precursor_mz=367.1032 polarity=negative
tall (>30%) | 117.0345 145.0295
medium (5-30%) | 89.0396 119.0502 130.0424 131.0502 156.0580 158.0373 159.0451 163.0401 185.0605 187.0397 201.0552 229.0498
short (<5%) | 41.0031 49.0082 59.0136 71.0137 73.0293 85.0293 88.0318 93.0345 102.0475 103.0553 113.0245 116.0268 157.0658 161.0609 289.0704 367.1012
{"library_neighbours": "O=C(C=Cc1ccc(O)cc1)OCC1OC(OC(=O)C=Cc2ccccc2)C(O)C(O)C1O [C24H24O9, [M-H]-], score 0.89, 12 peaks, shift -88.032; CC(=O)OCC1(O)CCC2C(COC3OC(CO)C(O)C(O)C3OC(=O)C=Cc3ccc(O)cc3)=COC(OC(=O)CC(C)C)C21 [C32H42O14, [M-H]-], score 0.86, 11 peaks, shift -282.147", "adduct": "[M-H]-", "formula": "C17H20O9", "class": "Phenylpropanoids and polyketides > Cinnamic acids and derivatives > Hydroxycinnamic acids and derivatives", "smiles": "CC(=O)OC1C(O)C(CO)OC(O)C1OC(=O)C=Cc1ccc(O)cc1", "instrument": "Orbitrap ID-X, MSn scans merged into one pseudo-MS2", "collision_energy": "stepped or merged NCE 20/30/40/60"}
